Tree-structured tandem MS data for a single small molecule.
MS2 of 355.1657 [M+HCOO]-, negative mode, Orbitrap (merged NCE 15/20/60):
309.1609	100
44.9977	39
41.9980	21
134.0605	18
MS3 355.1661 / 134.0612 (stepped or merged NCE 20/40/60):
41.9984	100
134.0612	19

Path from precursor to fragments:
C20H23N2O4-, minus C12H15NO3 gives C8H8NO-
- What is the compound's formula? C19H22N2O2
- Canonical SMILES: Cc1ccccc1C(=O)NCC(C)NC(=O)c1ccccc1C
- Putative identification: 2-methyl-N-{1-methyl-2-[(2-methylbenzoyl)amino]ethyl}benzamide
